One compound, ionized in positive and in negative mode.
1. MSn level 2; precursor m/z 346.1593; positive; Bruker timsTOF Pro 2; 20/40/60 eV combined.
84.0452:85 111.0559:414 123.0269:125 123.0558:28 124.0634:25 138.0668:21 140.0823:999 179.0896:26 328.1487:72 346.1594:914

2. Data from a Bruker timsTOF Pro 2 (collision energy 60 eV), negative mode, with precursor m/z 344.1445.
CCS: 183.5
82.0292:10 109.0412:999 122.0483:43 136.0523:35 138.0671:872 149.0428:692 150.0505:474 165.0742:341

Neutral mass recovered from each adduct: 345.1520 from 346.1593 as [M+H]+, 345.1518 from 344.1445 as [M-H]-.
Give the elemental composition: C18H23N3O2S. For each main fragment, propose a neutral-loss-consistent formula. from the [M+H]+ precursor, 328.1487 C18H22N3OS+, 140.0823 C6H10N3O+, 123.0269 C7H7S+, 111.0559 C5H7N2O+. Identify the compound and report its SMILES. Cc1cc(=O)[nH]c(CNC(=O)CSc2ccc(C(C)(C)C)cc2)n1.
